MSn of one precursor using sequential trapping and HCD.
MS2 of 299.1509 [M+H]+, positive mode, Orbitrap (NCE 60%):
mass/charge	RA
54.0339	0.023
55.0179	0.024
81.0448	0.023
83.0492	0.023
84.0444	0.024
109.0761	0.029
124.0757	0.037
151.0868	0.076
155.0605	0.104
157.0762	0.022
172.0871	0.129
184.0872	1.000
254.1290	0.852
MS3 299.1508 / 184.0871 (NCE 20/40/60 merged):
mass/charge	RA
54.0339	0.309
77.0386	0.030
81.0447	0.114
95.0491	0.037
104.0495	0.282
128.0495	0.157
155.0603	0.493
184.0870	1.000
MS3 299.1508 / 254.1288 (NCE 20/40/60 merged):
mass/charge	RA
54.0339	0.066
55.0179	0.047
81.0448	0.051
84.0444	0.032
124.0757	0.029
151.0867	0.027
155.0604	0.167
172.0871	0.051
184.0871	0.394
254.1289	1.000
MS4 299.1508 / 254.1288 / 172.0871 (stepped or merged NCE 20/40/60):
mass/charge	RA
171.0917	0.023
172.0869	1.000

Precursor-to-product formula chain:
C16H19N4O2+, minus C5H9NO2 gives C11H10N3+
C16H19N4O2+, minus CH3NO gives C15H16N3O+, minus C5H6O gives C10H10N3+
1. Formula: C16H18N4O2
2. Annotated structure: NC(=O)C1(O)CCN(c2ccnc(-c3ccccc3)n2)CC1
3. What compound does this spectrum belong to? 4-hydroxy-1-(2-phenylpyrimidin-4-yl)piperidine-4-carboxamide
